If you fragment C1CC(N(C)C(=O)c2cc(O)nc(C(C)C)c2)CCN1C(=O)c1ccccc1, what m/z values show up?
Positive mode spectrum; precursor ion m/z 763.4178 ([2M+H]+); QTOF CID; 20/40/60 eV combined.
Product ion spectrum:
(105.034, 14) [C7H5O+] (188.108, 16) [C12H14NO+] (382.213, 100) [C22H28N3O3+]
